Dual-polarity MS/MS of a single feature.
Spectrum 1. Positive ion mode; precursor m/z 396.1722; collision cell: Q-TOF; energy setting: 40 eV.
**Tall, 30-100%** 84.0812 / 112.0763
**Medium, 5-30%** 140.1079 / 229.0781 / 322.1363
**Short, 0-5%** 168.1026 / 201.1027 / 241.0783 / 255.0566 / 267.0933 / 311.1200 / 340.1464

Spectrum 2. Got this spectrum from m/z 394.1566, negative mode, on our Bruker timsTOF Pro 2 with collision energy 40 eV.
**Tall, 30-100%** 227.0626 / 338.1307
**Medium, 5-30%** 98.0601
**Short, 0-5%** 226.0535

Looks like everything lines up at 395.1649 from 396.1722 as [M+H]+, 395.1639 from 394.1566 as [M-H]- neutral.
Formula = C22H22FN3O3
Fragments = from the [M+H]+ precursor, 322.1363 C19H17FN3O+, 229.0781 C13H10FN2O+, 140.1079 C8H14NO+, 112.0763 C6H10NO+, 84.0812 C5H10N+
Smiles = CCC(=O)N1CCCC(C(=O)Nc2ccc3nc(-c4ccc(F)cc4)oc3c2)C1
